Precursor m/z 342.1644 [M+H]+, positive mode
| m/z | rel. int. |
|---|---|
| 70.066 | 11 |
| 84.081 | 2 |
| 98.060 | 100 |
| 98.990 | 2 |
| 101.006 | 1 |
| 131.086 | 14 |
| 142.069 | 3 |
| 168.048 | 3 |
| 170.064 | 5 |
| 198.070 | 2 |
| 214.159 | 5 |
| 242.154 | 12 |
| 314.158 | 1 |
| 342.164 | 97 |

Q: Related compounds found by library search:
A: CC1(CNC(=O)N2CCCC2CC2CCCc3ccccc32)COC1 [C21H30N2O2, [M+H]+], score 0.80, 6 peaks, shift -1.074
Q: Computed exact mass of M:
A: 341.1562
Q: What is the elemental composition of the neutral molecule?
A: C19H23N3OS
Q: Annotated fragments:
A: 242.154 C16H20NO+; 214.159 C15H20N+; 131.086 C10H11+; 98.060 C5H8NO+; 70.066 C4H8N+
Q: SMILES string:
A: Cc1nnsc1C(=O)N1CCCC1CC1CCCc2ccccc21
Q: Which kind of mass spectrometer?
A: Bruker timsTOF Pro 2
Q: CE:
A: 20 eV
Q: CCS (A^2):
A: 177.1
